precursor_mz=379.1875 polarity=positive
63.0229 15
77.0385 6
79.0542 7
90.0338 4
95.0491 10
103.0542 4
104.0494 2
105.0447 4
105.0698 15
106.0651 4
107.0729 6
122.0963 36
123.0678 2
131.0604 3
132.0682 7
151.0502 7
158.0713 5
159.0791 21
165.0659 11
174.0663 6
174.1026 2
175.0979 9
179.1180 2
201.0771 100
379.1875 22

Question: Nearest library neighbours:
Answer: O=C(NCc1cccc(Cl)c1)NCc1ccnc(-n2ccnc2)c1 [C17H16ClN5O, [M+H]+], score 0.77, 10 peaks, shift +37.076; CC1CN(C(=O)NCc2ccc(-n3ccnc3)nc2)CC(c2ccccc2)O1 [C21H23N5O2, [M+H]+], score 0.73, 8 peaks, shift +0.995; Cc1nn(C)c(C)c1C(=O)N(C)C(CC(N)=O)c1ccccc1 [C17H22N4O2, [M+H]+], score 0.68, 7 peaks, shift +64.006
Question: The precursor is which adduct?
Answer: [M+H]+
Question: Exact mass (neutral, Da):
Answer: 378.1804
Question: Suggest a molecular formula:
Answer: C20H22N6O2
Question: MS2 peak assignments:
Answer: 201.0771 C10H9N4O+; 175.0979 C9H11N4+; 174.0663 C9H8N3O+; 159.0791 C9H9N3+; 132.0682 C8H8N2+; 122.0963 C8H12N+; 105.0698 C8H9+; 63.0229 C5H3+
Question: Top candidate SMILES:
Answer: N(CC(=O)Nc1c(C)cccc1C)C(=O)NCc1ccnc(-n2ccnc2)c1
Question: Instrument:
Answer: Orbitrap ID-X, MSn scans merged into one pseudo-MS2
Question: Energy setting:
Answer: merged NCE 20/40/45/60
